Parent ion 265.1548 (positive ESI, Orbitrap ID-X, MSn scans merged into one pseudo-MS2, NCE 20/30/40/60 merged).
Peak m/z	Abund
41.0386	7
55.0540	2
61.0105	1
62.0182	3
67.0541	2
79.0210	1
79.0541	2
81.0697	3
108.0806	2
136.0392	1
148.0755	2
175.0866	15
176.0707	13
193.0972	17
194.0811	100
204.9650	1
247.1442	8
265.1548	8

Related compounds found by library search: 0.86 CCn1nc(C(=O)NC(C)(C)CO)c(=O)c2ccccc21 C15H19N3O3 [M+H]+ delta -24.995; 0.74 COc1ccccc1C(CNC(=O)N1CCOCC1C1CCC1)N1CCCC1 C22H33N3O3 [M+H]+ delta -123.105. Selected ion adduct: [M+H]+. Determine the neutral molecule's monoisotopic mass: 264.1474. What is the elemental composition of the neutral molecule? C14H20N2O3. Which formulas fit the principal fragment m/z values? 194.0811 C10H12NO3+; 193.0972 C10H13N2O2+; 175.0866 C10H11N2O+. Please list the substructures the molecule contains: amide, alcohol, pyridine. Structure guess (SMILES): c1(=O)cc(C)n(C2CC2)cc1C(=O)NC(C)(C)CO. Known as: 1-cyclopropyl-N-(1-hydroxy-2-methylpropan-2-yl)-6-methyl-4-oxo-1,4-dihydropyridine-3-carboxamide.
